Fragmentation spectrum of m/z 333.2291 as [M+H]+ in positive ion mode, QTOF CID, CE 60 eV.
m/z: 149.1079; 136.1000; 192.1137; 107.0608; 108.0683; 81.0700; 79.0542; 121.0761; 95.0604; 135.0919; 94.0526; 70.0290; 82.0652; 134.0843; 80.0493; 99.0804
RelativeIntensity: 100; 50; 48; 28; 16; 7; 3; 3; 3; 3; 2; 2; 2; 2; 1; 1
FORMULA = C18H28N4O2
SMILES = O=C(NCCc1cn2c(n1)CCCC2)N1CCOC2(CCCC2)C1
